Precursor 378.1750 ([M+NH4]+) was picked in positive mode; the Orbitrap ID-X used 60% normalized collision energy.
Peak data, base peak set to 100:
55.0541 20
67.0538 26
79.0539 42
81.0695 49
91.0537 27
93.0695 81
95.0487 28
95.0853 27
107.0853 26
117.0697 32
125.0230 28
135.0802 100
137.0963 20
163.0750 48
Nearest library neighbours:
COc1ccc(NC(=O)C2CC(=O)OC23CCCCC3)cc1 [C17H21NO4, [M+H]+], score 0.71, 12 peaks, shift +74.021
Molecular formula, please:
C16H24O9
What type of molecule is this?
Terpene glycosides
2D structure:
CC1CCC2C(C(=O)O)=COC(OC3OC(CO)C(O)C(O)C3O)C12
Isolated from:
Argylia radiata, Nepeta cataria, Pedicularis verticillata, Pedicularis kansuensis and 4 more
